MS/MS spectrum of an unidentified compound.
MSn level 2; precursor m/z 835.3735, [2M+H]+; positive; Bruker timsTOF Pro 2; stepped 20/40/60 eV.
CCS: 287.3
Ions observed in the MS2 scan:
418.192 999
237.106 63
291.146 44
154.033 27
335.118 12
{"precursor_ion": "C40H55N10O6S2+", "formula": "C20H27N5O3S", "groups": "amide; piperidine; morpholine; thiazole", "smiles": "CC(C)c1ncc(C(=O)N2CCCC(n3ncc(N4CCOCC4)cc3=O)C2)s1"}
